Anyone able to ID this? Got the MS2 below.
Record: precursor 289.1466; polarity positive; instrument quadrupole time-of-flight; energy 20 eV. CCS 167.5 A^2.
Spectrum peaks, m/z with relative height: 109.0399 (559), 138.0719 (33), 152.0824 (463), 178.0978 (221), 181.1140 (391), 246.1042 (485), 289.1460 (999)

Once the [M+H]+ adduct is accounted for, M = 289.1466 - 1.0073 = 288.1393 Da.
Neutral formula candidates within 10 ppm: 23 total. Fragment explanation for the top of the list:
C12H18F2N4O2 -1.6 ppm, 77%
C15H17FN4O +2.4 ppm, 100%
C10H20N6O2S +8.6 ppm, 76%
C12H21FN4OS -9.3 ppm, 77%
C15H17FN4O accounts for the largest share of fragment intensity and is selected (+2.4 ppm, RDBE 9).
My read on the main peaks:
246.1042 C13H13FN3O+, loss of C2H5N
181.1140 C10H14FN2+, loss of C5H4N2O
178.0978 C9H12N3O+, loss of C6H6FN
152.0824 C7H10N3O+, loss of C8H8FN
109.0399 C5H5N2O+, loss of C10H13FN2
Substructure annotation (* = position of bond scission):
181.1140 *N1CCN(c2ccccc2F)CC1
178.0978 *CCN(CC*)C(=O)c1cc(C)n[nH]1
109.0399 *C(=O)c1cc(C)n[nH]1
The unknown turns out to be 1-(2-fluorophenyl)-4-(3-methyl-1H-pyrazole-5-carbonyl)piperazine; its formula is C15H17FN4O and its SMILES is c1cccc(N2CCN(C(=O)c3cc(C)n[nH]3)CC2)c1F.
